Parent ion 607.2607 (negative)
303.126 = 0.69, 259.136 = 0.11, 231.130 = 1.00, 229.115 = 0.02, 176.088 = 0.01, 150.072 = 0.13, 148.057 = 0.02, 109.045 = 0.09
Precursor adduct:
[2M-H]-
Empirical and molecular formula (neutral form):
C15H17FN4O2
Key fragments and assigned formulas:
303.126 C15H16FN4O2-, 259.136 C14H16FN4-, 150.072 C9H9FN-
Inferred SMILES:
O=C(O)C(c1ccc(F)cc1)N1CCCC(n2ccnn2)C1
Which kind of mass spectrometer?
Bruker timsTOF Pro 2
Collision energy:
stepped 20/40/60 eV
Collision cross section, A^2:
254.4
